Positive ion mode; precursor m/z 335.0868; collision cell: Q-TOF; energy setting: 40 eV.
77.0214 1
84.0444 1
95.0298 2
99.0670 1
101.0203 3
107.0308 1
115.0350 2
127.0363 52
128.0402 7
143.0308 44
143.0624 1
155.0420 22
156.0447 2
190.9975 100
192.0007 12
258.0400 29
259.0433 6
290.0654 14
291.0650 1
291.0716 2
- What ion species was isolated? [M+H]+
- Molecular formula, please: C13H16F2N2O4S
- MS2 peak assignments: 290.0654 C12H14F2NO3S+, 258.0400 C11H10F2NO2S+, 190.9975 C7H5F2O2S+, 127.0363 C7H5F2+
- Substructures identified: amide; methoxy; sulfonamide; benzene ring; pyrrolidine; aryl fluoride
- Canonical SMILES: COC1CC(C(N)=O)N(S(=O)(=O)c2cc(F)c(C)cc2F)C1
